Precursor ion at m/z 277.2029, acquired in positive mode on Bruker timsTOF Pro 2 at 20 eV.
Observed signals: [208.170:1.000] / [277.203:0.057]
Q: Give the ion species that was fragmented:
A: [M+H]+
Q: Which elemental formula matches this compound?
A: C15H24N4O
Q: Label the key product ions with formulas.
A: 208.170 C13H22NO+
Q: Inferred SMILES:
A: CC1(C)CN(C(=O)CCCn2cncn2)C2CCCC21
